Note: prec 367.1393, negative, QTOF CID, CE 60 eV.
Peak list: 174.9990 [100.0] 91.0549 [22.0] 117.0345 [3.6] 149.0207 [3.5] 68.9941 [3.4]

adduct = [M-H]-
candidate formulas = C8H21F4N8O2P (+1.2 ppm), C17H19F3N4O2 (+1.5 ppm), C22H22ClFN2 (+2.8 ppm), C16H25N4O2PS (+8.1 ppm), C22H19F3N2 (-9.4 ppm); 88 CHNOPSFCl formulas within 10 ppm
formula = C17H19F3N4O2
smiles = Cn1cc(NC(=O)N2CCOC(Cc3ccccc3)C2)c(C(F)(F)F)n1
